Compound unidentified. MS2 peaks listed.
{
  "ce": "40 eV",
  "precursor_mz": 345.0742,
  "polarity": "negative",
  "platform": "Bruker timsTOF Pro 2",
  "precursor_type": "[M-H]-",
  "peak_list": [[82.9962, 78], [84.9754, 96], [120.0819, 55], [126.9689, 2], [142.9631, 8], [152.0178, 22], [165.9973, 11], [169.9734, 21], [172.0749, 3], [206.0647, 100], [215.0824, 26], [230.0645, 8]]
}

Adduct [M-H]- -> M = 345.0742 + 1.0073 = 346.0815 Da
10 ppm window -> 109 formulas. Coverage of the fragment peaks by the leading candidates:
C11H17F3N2O5S +1.3 ppm, 100%
C17H18N2O2S2 +1.5 ppm, 99%
C14H19FN2O3S2 -1.8 ppm, 99%
Candidate C17H18N2O2S2 preferred (+1.5 ppm, RDBE 10); candidates such as C11H17F3N2O5S achieve the same coverage only with more heteroatom kinds.
Main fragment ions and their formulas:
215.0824 C12H11N2O2-, loss of C5H6S2
206.0647 C11H12NOS-, loss of C6H5NOS
169.9734 C6H4NOS2-, loss of C11H13NO
152.0178 C7H6NOS-, loss of C10H11NOS
120.0819 C8H10N-, loss of C9H7NO2S2
84.9754 C3HOS-, loss of C14H16N2OS
82.9962 C4H3S-, loss of C13H14N2O2S
Candidate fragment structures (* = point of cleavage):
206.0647 *SCC(*)C(=O)Nc1ccc(C)cc1C
169.9734 *SCN(*)C(=O)c1cccs1
120.0819 *Nc1ccc(C)cc1C
82.9962 *c1cccs1
The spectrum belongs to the C17H18N2O2S2 compound Cc1ccc(NC(=O)C2CSCN2C(=O)c2cccs2)c(C)c1.
